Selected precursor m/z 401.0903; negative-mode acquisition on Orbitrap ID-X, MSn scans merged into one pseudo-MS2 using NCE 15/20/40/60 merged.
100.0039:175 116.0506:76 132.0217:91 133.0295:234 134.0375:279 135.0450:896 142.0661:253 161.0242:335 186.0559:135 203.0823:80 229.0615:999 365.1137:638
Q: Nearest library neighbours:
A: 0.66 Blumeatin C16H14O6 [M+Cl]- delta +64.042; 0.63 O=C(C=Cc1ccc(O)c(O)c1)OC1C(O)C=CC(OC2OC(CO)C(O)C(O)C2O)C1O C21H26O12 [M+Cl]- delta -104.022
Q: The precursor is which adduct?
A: [M+Cl]-
Q: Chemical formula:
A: C20H18N2O5
Q: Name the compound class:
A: Organic acids and derivatives / Carboxylic acids and derivatives
Q: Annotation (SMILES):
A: O=C(C=Cc1ccc(O)c(O)c1)NC(Cc1c[nH]c2ccccc12)C(=O)O
Q: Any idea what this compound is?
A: N-Caffeoyltryptophan
Q: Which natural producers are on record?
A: Coffea canephora
